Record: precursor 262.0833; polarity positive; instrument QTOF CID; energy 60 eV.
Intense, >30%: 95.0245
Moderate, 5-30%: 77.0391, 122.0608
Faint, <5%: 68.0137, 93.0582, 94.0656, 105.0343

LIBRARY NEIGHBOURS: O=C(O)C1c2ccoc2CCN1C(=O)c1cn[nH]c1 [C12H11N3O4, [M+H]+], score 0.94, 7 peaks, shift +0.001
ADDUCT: [M+H]+
NEUTRAL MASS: 261.0750
FORMULA: C12H11N3O4
SMILES: O=C(O)C1c2ccoc2CCN1C(=O)c1cnc[nH]1
